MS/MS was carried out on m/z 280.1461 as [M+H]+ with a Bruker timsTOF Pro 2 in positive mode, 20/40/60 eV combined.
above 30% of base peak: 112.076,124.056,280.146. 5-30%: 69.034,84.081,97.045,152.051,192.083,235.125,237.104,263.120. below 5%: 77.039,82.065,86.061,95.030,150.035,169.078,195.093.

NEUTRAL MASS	279.1383
PRECURSOR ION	C14H19FN3O2+
FRAGMENTS	237.104 C12H14FN2O2+; 152.051 C8H7FNO+; 124.056 C7H7FN+; 112.076 C6H10NO+; 69.034 C4H5O+
FORMULA	C14H18FN3O2
RDBE	7
GROUPS	amide, secondary amine, benzene ring, pyrrolidine, aryl fluoride
SMILES	CC1NCCC1C(=O)NC(C(N)=O)c1ccc(F)cc1
